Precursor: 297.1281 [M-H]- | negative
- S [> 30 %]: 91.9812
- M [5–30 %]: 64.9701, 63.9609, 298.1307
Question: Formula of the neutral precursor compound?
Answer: C14H22N2O3S
Question: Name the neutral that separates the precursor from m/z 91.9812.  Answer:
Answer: C13H19NO
Question: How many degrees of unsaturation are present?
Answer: 5
Question: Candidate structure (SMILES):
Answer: C1CN(C(C)CNS(=O)(=O)Cc2ccccc2)CCO1
Question: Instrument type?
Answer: Bruker timsTOF Pro 2
Question: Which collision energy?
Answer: 40 eV
Question: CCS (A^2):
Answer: 171.8
